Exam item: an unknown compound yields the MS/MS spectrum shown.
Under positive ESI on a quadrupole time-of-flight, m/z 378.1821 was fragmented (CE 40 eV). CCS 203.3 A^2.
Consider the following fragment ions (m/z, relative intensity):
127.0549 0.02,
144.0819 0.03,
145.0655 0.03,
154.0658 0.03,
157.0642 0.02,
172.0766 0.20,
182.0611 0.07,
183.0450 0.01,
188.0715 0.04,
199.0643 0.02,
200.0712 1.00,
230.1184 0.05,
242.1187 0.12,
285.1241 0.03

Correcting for [M+H]+, the parent compound comes out at 378.1821 - 1.0073 = 377.1748 Da.
Tolerance 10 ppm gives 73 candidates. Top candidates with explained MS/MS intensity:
C19H24FN3O4 -0.7 ppm, 100%
C22H23N3O3 +2.3 ppm, 100%
C17H24ClN7O +4.6 ppm, 100%
C16H24N7O2P +5.1 ppm, 100%
Tied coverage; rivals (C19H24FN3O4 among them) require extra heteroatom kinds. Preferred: C22H23N3O3, +2.3 ppm, RDBE 13.
Candidate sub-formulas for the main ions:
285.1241 C16H17N2O3+, loss of C6H7N
242.1187 C15H16NO2+, loss of C7H8N2O
230.1184 C14H16NO2+, loss of C8H8N2O
200.0712 C12H10NO2+, loss of C10H14N2O
188.0715 C11H10NO2+, loss of C11H14N2O
182.0611 C12H8NO+, loss of C10H16N2O2
172.0766 C11H10NO+, loss of C11H14N2O2
154.0658 C11H8N+, loss of C11H16N2O3
Each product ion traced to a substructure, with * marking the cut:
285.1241 *C(=O)NCc1cccnc1Oc1ccc(OCCC)cc1
242.1187 *Cc1cccnc1Oc1ccc(OCCC)cc1
230.1184 *c1cccnc1Oc1ccc(OCCC)cc1
188.0715 *Oc1ccc(Oc2ncccc2*)cc1
Thus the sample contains 1-phenyl-3-{[2-(4-propoxyphenoxy)pyridin-3-yl]methyl}urea (C22H23N3O3), drawn as C(CC)Oc1ccc(Oc2ncccc2CNC(=O)Nc2ccccc2)cc1.
